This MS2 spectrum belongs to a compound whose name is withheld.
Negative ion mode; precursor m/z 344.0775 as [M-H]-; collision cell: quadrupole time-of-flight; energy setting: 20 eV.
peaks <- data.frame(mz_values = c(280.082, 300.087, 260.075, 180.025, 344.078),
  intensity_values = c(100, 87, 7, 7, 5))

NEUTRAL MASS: 345.0846
PRECURSOR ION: C15H16F2NO4S-
NEUTRAL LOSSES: CO2 (carbon dioxide) to 300.087
FORMULA: C15H17F2NO4S
RDBE: 7
SMILES: O=C(O)C1CN(S(=O)(=O)c2ccc3c(c2)CCC3)CCC1(F)F
